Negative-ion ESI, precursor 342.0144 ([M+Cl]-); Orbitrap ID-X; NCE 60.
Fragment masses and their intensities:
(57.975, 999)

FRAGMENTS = 57.975 CNS-
FORMULA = C13H13N3O2S2
RDBE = 9
GROUPS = thioether, benzene ring, pyrimidine
SMILES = O=c1[nH]c2ccccc2c(=O)n1CCSC1=NCCS1
NAME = 3-[2-(4,5-dihydro-1,3-thiazol-2-ylsulfanyl)ethyl]-2,4(1H,3H)-quinazolinedione
